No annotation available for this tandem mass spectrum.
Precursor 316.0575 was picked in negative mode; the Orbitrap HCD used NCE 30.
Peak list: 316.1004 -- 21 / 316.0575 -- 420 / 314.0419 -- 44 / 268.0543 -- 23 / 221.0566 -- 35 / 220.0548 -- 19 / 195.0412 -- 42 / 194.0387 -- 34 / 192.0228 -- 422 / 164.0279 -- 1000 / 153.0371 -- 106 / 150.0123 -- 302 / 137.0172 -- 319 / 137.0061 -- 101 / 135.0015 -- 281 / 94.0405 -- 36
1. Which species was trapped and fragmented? [M-H]-
2. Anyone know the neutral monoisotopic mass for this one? 317.0657
3. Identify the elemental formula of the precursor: C15H14N3OS2-
4. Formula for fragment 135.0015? C6H3N2S-
5. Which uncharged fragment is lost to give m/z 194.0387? C7H6S
6. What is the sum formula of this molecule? C15H15N3OS2
7. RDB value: 10
8. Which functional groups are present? alcohol, thioether, benzene ring, thiophene, pyrimidine
9. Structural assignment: CSc1ccc(C(O)CNc2ncnc3ccsc23)cc1
